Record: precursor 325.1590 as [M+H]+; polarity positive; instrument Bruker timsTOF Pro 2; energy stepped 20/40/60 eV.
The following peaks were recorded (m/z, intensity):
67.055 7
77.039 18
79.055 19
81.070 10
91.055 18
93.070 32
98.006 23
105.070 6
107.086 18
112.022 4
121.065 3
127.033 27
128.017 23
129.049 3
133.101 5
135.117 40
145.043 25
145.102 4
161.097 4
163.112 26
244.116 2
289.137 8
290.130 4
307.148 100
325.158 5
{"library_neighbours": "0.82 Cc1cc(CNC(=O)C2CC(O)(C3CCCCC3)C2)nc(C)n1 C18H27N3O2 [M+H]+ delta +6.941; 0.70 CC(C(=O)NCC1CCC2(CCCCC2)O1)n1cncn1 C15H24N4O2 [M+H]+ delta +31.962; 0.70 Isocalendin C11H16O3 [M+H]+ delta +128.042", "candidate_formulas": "C14H29O4PS (-2.1 ppm), C16H24N2O3S (+3.0 ppm), C11H25ClN6OS (+5.6 ppm), C18H22F2O3 (-6.1 ppm); 39 CHNOPSFCl formulas within 10 ppm", "formula": "C16H24N2O3S", "neutral_losses": "H2O (water) to 307.148", "smiles": "OCc1csc(CNC(=O)C2CC(O)(C3CCCCC3)C2)n1", "name": "3-cyclohexyl-3-hydroxy-N-{[4-(hydroxymethyl)-1,3-thiazol-2-yl]methyl}cyclobutane-1-carboxamide"}
